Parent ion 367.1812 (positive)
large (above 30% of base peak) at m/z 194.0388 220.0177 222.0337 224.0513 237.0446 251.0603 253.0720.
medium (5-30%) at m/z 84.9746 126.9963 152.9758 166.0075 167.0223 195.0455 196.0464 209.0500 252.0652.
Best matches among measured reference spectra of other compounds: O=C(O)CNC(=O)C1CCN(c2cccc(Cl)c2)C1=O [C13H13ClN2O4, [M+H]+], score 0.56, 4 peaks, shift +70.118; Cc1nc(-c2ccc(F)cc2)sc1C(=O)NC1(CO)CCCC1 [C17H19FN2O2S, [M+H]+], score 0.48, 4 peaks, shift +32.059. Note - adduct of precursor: [M+H]+. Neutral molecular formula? C17H26N4O3S. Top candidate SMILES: CCCn1c(=O)n(C)c(=O)c2c(SCC(C)(C)O)nc(C(C)C)nc21. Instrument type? Bruker timsTOF Pro 2. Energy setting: 60 eV. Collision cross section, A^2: 187.3.
